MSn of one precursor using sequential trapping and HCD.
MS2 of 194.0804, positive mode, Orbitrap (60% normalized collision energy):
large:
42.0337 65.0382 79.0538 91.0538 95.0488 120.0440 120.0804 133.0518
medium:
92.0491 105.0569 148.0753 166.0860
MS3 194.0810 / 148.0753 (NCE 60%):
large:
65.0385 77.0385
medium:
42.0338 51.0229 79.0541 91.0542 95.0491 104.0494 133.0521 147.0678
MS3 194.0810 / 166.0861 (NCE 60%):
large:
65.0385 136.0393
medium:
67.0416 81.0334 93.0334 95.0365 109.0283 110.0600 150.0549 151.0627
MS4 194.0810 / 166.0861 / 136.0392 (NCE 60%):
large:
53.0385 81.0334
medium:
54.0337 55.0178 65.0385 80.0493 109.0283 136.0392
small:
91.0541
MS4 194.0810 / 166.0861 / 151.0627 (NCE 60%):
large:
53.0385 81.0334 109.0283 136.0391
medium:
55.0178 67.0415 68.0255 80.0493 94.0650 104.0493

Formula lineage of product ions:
C10H12NO3+, minus CH2O2 gives C9H10NO+
C10H12NO3+, minus CO gives C9H12NO2+, minus C2H6 gives C7H6NO2+
C10H12NO3+, minus CO gives C9H12NO2+, minus CH3 gives C8H9NO2+
1. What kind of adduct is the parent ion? [M+H]+
2. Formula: C10H11NO3
3. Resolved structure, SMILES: CN1CCOc2c(C(=O)O)cccc21
